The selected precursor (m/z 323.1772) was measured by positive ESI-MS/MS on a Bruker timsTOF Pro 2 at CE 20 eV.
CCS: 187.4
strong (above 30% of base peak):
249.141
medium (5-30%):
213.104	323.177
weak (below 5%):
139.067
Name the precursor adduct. [M+H]+
Deduce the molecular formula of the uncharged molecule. C17H23FN2O3
Assign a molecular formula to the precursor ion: C17H24FN2O3+
Sum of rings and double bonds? 7
Which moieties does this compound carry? ester; amide; aniline nitrogen; benzene ring; aryl fluoride
Proposed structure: CCOC(=O)CNc1ccc(F)c(NC(=O)C2CCCCC2)c1
